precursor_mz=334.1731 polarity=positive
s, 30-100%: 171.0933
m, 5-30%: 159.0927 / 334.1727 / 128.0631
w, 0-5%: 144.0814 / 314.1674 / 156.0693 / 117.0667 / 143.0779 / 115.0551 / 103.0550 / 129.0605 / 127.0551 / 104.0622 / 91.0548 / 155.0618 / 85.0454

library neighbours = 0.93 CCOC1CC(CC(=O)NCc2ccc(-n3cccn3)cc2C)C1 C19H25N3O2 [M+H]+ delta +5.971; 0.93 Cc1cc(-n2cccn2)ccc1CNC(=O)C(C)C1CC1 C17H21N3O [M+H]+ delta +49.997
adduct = [M+H]+
neutral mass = 333.1653
formula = C18H21F2N3O
precursor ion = C18H22F2N3O+
smiles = Cc1cc(-n2cccn2)ccc1CNC(=O)CC1CCC(F)(F)C1
name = 2-(3,3-difluorocyclopentyl)-N-{[2-methyl-4-(1H-pyrazol-1-yl)phenyl]methyl}acetamide
instrument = Bruker timsTOF Pro 2
collision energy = 20/40/60 eV combined
ccs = 170.1
